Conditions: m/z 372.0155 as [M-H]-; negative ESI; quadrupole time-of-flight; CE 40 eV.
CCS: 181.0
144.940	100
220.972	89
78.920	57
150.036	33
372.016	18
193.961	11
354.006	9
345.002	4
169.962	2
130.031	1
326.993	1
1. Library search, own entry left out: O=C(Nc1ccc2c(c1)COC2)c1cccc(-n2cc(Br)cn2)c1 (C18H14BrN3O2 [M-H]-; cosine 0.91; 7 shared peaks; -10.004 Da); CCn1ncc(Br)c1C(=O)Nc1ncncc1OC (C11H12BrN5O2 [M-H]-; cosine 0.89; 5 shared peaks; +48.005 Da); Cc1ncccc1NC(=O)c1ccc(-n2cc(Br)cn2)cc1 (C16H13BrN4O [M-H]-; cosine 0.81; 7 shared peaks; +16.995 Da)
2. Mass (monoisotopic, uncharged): 373.0226
3. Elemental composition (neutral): C17H13BrFN3O
4. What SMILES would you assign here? Cc1cc(F)ccc1NC(=O)c1cccc(-n2cc(Br)cn2)c1
